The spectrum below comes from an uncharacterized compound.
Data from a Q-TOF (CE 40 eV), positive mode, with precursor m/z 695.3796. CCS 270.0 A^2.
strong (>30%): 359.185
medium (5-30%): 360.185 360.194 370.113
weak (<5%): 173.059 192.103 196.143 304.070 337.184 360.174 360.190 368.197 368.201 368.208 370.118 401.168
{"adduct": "[2M+Na]+", "neutral_mass": "336.1950", "fragments": "359.185 C20H24N4NaO+", "formula": "C20H24N4O", "groups": "amide, benzene ring, piperidine, pyrimidine", "smiles": "Cc1ccccc1C1CC1C(=O)NC1CCN(c2ncccn2)CC1", "name": "2-(2-methylphenyl)-N-[1-(pyrimidin-2-yl)piperidin-4-yl]cyclopropane-1-carboxamide"}
